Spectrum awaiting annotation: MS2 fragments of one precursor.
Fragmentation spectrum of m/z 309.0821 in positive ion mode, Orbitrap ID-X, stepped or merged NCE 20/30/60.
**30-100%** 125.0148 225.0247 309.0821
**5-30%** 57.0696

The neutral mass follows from [M+H]+ as 309.0821 - 1.0073 = 308.0748 Da.
Mass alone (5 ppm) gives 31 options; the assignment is C15H17ClN2OS, error -0.6 ppm, RDBE 8.
Key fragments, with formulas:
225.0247 C10H10ClN2S+, loss of C5H8O
125.0148 C7H6Cl+, loss of C8H12N2OS; chlorobenzyl
57.0696 C4H9+, loss of C11H9ClN2OS; butyl cation
Give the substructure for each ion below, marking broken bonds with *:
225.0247 *Nc1ncc(Cc2ccccc2Cl)s1
125.0148 *Cc1ccccc1Cl
57.0696 *CCCC
Final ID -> c1nc(NC(=O)CCCC)sc1Cc1ccccc1Cl | C15H17ClN2OS
